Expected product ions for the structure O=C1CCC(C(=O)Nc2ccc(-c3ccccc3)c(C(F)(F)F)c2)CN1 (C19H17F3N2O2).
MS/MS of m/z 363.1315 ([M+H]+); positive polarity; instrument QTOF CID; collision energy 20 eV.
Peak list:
Intense (> 30 %): 98.060 [C5H8NO+], 126.055 [C6H8NO2+], 363.132 [C19H18F3N2O2+] | Moderate (5–30 %): 323.119 [C19H16FN2O2+], 334.105 [C18H15F3NO2+], 346.104 [C19H15F3NO2+] | Faint (≤ 5 %): 70.065 [C4H8N+], 238.083 [C13H11F3N+]
